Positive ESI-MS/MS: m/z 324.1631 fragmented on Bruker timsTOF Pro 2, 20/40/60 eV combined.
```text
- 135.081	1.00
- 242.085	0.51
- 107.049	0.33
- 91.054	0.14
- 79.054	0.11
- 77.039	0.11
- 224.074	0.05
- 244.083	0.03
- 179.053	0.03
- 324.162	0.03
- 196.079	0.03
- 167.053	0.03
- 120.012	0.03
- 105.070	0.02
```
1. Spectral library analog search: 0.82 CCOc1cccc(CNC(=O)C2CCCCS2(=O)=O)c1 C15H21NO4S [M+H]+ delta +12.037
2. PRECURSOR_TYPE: [M+H]+
3. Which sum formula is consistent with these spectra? C17H25NO3S
4. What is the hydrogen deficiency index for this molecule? 6
5. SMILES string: CCOc1cccc(CNC(=O)CS(=O)C2CCCCC2)c1
